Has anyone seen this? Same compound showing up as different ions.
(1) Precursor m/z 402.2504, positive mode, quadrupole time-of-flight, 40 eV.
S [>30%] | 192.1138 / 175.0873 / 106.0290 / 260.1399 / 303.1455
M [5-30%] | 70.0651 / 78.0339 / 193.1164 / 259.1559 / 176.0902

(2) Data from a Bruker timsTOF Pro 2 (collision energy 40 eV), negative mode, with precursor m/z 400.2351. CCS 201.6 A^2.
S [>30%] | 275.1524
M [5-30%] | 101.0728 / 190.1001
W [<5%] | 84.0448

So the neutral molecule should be 401.2431 from 402.2504 as [M+H]+; 401.2424 from 400.2351 as [M-H]-.
Formula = C21H31N5O3
Fragments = from the [M-H]- precursor, 275.1524 C14H19N4O2-; 190.1001 C10H12N3O-; 101.0728 C4H9N2O-; 84.0448 C4H6NO-
Smiles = O=C(CCCNC(=O)NC1CCCCC1)NC1CCN(C(=O)c2ccccn2)C1
Name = 4-[(cyclohexylcarbamoyl)amino]-N-[1-(pyridine-2-carbonyl)pyrrolidin-3-yl]butanamide
